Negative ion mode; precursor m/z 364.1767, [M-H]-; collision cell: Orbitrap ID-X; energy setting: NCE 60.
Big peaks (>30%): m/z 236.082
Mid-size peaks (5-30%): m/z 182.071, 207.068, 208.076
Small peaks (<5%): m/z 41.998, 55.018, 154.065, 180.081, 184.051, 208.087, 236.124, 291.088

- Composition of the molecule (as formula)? C20H23N5O2
- Functional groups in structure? urea, benzene ring, pyrazole, pyrimidine
- What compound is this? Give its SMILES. C(=O)(N(CC)CC)N1CCc2nc3cc(-c4ccccc4)[nH]n3c(=O)c2C1
